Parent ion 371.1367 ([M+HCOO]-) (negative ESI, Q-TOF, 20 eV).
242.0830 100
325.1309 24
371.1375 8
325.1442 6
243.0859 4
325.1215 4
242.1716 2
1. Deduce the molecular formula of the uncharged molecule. C17H18N4O3
2. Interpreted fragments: 325.1309 C17H17N4O3-; 242.0830 C14H12NO3-
3. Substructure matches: amide, alcohol, benzene ring, pyrrolidine, furan
4. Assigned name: 1-(3-methyl-1-benzofuran-2-carbonyl)-3-[(1H-1,2,3-triazol-1-yl)methyl]pyrrolidin-3-ol
5. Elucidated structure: Cc1c(C(=O)N2CCC(O)(Cn3ccnn3)C2)oc2ccccc12
